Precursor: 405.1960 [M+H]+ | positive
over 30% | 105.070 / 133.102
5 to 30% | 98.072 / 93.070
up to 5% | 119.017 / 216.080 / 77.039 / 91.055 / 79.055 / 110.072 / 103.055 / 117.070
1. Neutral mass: 404.1882
2. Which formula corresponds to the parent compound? C20H28N4O3S
3. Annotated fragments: 216.080 C8H14N3O2S+, 133.102 C10H13+, 119.017 C4H7O2S+, 98.072 C4H8N3+, 93.070 C7H9+
4. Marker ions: 77.039 = phenyl
5. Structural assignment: Cc1cccc(C(C)(C)NCC(=O)Nc2cc(C)nn2C2CCS(=O)(=O)C2)c1
6. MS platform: Bruker timsTOF Pro 2
7. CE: 60 eV
8. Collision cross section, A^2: 200.7
